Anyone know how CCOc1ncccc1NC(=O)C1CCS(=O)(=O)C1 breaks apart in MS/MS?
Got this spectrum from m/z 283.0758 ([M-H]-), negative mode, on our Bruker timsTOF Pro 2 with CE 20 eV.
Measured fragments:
{"data": [[283.076, 999], [255.043, 49], [235.054, 56], [219.114, 233], [217.098, 352], [191.083, 165], [90.986, 507], [63.963, 49]]}
